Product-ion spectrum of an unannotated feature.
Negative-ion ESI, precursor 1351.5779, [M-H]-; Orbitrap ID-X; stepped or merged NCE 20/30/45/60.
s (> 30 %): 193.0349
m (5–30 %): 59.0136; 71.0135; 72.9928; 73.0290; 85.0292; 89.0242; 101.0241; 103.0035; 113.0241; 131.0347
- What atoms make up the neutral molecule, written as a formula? C62H96O32
- Tentative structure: CC(=O)OC1C(C)OC(OC(=O)C23CCC4(C)C(=CCC5C6(C)CC(O)C(OC7OC(C(=O)O)C(O)C(O)C7O)C(C)(C(=O)O)C6CCC54C)C2CC(C)(C)CC3O)C(OC2OC(C)C(O)C(OC3OC(CO)C(O)C(O)C3O)C2O)C1OC1OC(CO)C(O)C(O)C1O
